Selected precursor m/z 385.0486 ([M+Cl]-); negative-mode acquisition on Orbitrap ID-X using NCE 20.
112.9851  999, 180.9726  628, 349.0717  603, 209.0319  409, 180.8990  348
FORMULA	C16H10F4N4O
FRAGMENTS	349.0717 C16H9F4N4O-
